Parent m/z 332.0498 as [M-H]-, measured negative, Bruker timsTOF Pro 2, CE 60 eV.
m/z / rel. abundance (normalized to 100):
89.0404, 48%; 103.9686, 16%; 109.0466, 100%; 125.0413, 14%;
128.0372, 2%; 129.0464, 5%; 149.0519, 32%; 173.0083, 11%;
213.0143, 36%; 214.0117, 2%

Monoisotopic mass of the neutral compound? 333.0583
MolecularFormula: C15H12FN3O3S
Proposed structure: Cc1cc(F)cc(S(=O)(=O)Nc2nnc(-c3ccccc3)o2)c1
